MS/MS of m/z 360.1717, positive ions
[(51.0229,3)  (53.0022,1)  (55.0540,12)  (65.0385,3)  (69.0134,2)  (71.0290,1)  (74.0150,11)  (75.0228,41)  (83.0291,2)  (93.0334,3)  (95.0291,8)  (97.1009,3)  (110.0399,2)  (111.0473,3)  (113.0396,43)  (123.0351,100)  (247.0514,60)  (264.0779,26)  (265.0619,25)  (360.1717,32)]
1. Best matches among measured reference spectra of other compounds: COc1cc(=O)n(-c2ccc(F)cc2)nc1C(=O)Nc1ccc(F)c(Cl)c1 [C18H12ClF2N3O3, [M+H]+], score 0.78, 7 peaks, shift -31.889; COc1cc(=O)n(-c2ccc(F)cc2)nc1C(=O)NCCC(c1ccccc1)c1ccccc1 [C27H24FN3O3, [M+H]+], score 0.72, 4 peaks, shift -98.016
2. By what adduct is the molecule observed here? [M+H]+
3. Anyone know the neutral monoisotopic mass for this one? 359.1645
4. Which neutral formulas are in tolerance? C12H30N3O5PS (+0.1 ppm), C16H27Cl2N5 (+0.2 ppm), C19H22FN3O3 (-0.3 ppm), C11H24ClF2N7O2 (-1.1 ppm); 34 CHNOPSFCl formulas within 5 ppm
5. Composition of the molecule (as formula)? C19H22FN3O3
6. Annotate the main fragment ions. 264.0779 C12H11FN3O3+, 247.0514 C12H8FN2O3+, 95.0291 C6H4F+, 75.0228 C6H3+, 55.0540 C4H7+
7. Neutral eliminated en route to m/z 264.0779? C7H12
8. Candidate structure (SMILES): COc1cc(=O)n(-c2ccc(F)cc2)nc1C(=O)NC1CCCCCC1
9. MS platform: Orbitrap ID-X, MSn scans merged into one pseudo-MS2
10. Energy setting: merged NCE 20/30/40/60
